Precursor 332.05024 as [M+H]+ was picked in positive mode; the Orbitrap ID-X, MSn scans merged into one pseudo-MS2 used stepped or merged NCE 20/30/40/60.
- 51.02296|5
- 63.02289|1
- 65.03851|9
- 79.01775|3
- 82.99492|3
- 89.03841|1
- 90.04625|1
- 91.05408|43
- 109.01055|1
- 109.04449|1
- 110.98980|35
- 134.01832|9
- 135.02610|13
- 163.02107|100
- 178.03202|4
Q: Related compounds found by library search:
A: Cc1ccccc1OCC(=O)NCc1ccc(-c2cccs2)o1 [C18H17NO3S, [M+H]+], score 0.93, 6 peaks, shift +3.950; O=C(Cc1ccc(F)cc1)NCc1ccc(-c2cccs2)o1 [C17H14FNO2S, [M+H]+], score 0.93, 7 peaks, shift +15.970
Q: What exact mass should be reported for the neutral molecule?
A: 331.0434
Q: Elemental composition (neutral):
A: C17H14ClNO2S
Q: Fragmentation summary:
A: 163.02107 C9H7OS+; 135.02610 C8H7S+; 134.01832 C8H6S+; 91.05408 C7H7+; 65.03851 C5H5+
Q: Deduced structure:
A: O=C(Cc1ccccc1Cl)NCc1ccc(-c2cccs2)o1
